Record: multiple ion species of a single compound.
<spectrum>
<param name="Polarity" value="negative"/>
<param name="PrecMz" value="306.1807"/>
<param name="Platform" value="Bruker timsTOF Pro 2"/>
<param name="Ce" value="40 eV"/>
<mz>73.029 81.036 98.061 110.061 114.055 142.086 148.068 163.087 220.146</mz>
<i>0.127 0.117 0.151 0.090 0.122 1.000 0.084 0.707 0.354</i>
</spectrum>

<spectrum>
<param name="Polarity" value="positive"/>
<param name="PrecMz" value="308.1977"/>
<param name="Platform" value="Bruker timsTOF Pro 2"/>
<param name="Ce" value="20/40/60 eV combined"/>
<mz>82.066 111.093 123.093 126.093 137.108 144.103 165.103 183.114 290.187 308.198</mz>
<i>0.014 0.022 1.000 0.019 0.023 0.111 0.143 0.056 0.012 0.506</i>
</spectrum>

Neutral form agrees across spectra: 307.1880 from 306.1807 as [M-H]-; 307.1904 from 308.1977 as [M+H]+.
- Formula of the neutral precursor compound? C16H25N3O3
- Major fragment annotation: from the [M+H]+ precursor, 165.103 C9H13N2O+, 144.103 C7H14NO2+, 123.093 C7H11N2+
- Report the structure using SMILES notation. Cc1nn(C)c(C)c1CCC(=O)N(CC(C)C(=O)O)C1CC1
- Substance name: 3-[N-cyclopropyl-3-(1,3,5-trimethyl-1H-pyrazol-4-yl)propanamido]-2-methylpropanoic acid
